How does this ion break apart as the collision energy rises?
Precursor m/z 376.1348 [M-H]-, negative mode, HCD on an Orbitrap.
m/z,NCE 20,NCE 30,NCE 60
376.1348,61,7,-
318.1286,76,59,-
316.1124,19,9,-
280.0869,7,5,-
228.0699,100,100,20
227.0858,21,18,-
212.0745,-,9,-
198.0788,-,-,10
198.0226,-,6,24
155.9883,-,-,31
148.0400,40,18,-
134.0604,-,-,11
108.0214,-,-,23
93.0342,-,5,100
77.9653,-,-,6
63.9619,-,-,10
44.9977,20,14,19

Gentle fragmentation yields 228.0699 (C10H14NO3S-) as the main ion, while stronger fragmentation makes 93.0342 (C6H5O-) the main ion.
Q: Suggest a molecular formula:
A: C18H23N3O4S
Q: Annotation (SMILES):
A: CCC(C)NS(=O)(=O)c1ccc(OCC(=O)NCc2ccncc2)cc1
